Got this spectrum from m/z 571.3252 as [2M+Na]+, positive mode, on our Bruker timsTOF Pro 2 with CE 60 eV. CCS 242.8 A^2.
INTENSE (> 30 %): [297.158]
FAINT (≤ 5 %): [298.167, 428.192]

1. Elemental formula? C16H22N2O2
2. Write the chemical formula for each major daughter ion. 297.158 C16H22N2NaO2+
